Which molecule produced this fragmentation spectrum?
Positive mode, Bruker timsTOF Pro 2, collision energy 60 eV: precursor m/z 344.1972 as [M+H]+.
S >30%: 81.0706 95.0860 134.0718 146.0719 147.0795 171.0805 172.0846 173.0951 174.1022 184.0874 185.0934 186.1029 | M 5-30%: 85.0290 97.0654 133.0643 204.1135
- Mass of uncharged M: 343.1896
- Any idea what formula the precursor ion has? C19H26N3O3+
- Which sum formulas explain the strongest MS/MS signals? 186.1029 C11H12N3+; 184.0874 C11H10N3+; 174.1022 C10H12N3+
- Determine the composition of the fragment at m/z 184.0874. C11H10N3+
- What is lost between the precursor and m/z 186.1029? C8H14O3
- So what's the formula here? C19H25N3O3
- Compute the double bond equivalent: 9
- Which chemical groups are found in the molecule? amide, benzene ring, imidazole
- Candidate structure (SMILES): O=C(CCC1CCCCO1)Nc1ccc2[nH]c(C3CCCO3)nc2c1
- Compound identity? 3-(oxan-2-yl)-N-[2-(oxolan-2-yl)-1H-1,3-benzodiazol-5-yl]propanamide
